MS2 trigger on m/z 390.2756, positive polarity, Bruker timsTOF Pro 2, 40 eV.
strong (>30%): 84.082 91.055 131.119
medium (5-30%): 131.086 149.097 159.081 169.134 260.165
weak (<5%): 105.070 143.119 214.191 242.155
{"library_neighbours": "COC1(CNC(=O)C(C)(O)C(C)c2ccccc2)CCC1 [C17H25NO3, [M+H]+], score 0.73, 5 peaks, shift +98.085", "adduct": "[M+H]+", "candidate_formulas": "C22H35N3O3 (+1.2 ppm), C20H37F2N3S (+1.8 ppm), C17H36ClN7O (+3.4 ppm); 22 CHNOPSFCl formulas within 10 ppm", "formula": "C22H35N3O3", "diagnostic_ions": "91.055 = benzyl/tropylium, 84.082 = tetrahydropyridinium (piperidine type)", "smiles": "C1CC(N(C)CC(=O)NC(C)C)CCN1C(=O)C(C)(O)CCc1ccccc1"}
